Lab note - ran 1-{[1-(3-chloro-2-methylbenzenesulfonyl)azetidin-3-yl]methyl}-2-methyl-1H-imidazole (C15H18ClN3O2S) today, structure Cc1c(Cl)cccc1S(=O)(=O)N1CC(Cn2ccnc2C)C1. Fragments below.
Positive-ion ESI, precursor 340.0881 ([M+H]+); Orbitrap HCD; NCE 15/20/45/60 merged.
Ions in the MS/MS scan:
340.0878 1000; 123.0915 484; 125.0151 254; 83.0601 72; 82.0648 49; 153.0212 43; 68.0492 23; 95.0601 21
